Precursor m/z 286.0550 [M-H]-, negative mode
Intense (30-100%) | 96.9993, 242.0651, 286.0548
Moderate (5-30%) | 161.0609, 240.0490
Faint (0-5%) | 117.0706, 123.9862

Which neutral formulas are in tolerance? C15H11ClFN3 (-1.0 ppm), C9H12F3NO6 (+2.1 ppm), C15H13NO3S (+2.3 ppm), C11H12F2N3O2P (-4.3 ppm); 35 CHNOPSFCl formulas within 10 ppm
Provide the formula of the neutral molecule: C15H13NO3S
Report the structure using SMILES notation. O=C(Nc1sccc1C(=O)O)c1ccc2c(c1)CCC2
Which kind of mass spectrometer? Bruker timsTOF Pro 2
CE: stepped 20/40/60 eV
